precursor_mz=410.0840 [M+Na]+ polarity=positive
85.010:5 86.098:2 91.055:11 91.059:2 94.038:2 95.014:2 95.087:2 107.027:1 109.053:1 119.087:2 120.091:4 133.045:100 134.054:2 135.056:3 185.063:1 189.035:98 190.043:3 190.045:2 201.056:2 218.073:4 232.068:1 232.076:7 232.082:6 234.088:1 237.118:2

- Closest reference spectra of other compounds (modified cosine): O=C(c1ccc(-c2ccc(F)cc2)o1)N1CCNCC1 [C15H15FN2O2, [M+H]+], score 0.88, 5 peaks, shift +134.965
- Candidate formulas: C20H18FNO4S (+1.9 ppm), C12H17N7O6S (-3.4 ppm), C13H23Cl2N3O6 (-4.2 ppm), C17H18N5O2PS (+7.5 ppm); 145 CHNOPSFCl formulas within 10 ppm
- what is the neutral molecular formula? C20H18FNO4S
- Write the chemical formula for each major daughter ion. 190.043 C11H7FO2+; 189.035 C11H6FO2+; 133.045 C9H6F+
- Detected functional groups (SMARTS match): amide; sulfone; benzene ring; furan; aryl fluoride
- Identified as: 5-(2-fluorophenyl)-N-(2-phenylmethanesulfonylethyl)furan-2-carboxamide
- Molecular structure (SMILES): O=C(NCCS(=O)(=O)Cc1ccccc1)c1ccc(-c2ccccc2F)o1
- Instrument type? Bruker timsTOF Pro 2
- Which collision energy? 60 eV
- Collision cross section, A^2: 198.7
